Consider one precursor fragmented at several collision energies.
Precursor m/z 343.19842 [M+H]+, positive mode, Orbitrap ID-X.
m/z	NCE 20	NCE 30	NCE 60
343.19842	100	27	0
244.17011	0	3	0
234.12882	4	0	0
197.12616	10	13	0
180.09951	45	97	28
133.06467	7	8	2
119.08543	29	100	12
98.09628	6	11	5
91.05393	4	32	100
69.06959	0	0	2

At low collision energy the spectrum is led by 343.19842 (C18H26F3N2O+); at high energy, 91.05393 (C7H7+) takes over.
Fragments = 197.12616 C8H16F3N2+, 180.09951 C8H13F3N+, 119.08543 C9H11+, 98.09628 C6H12N+, 91.05393 C7H7+
Formula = C18H25F3N2O
Smiles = CCC(C(=O)NCC1CCN(CC(F)(F)F)CC1)c1ccccc1
